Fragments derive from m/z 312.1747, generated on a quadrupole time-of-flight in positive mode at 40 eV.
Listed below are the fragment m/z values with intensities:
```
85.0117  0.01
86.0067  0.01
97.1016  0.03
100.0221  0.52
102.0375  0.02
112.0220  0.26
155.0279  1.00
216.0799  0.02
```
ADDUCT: [M+H]+
NEUTRAL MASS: 311.1667
FORMULA: C15H25N3O2S
RDBE: 5
GROUPS: urea, thiazole
SMILES: Cc1ncsc1CNC(=O)NCCOC1CCCCC1C
NAME: 3-[(4-methyl-1,3-thiazol-5-yl)methyl]-1-{2-[(2-methylcyclohexyl)oxy]ethyl}urea
